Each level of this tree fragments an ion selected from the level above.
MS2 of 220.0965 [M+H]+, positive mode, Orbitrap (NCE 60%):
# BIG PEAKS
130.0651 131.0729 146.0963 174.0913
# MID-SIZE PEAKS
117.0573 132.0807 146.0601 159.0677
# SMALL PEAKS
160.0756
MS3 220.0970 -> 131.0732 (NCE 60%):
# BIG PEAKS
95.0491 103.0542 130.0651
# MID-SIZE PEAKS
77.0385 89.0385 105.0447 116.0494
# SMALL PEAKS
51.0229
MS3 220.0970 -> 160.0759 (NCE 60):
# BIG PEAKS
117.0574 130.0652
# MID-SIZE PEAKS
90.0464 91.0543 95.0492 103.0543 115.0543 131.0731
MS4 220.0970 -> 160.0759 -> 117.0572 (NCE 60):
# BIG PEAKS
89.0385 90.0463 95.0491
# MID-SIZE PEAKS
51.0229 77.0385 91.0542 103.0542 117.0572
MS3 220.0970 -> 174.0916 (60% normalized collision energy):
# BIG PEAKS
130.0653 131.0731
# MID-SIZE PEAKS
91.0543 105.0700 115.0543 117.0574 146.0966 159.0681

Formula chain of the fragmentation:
C12H14NO3+ -(C3H5O3)-> C9H9N+
C12H14NO3+ -(C2H4O2)-> C10H10NO+ -(C2H3O)-> C8H7N+
C12H14NO3+ -(CH2O2)-> C11H12NO+
Formula	C12H13NO3
Smiles	CN1C(=O)CC(C)(C(=O)O)c2ccccc21
